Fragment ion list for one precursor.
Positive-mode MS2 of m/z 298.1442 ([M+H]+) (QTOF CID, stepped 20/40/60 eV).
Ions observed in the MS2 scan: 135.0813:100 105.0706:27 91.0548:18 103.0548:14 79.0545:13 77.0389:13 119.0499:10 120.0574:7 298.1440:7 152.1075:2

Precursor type [M+H]+; M(neutral) = 298.1442 - 1.0073 = 297.1369 Da.
Candidates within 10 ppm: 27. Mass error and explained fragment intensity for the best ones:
C11H19N7OS -0.9 ppm, 100%
C18H19NO3 +1.4 ppm, 100%
C15H20FNO4 -2.4 ppm, 100%
Parsimony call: C18H19NO3 (+1.4 ppm, RDBE 10) beats C11H19N7OS, which covers the fragments equally but needs more heteroatom kinds.
Main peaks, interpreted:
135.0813 C9H11O+, loss of C9H9NO2
120.0574 C8H8O+, loss of C10H12NO2
119.0499 C8H7O+, loss of C10H13NO2
105.0706 C8H9+, loss of C10H11NO3
103.0548 C8H7+, loss of C10H13NO3
91.0548 C7H7+, loss of C11H13NO3; benzyl/tropylium
79.0545 C6H7+, loss of C12H13NO3
77.0389 C6H5+, loss of C12H15NO3; phenyl
The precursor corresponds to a C18H19NO3 species with structure COc1ccc(CCNC(=O)C2Cc3ccccc3O2)cc1.
Why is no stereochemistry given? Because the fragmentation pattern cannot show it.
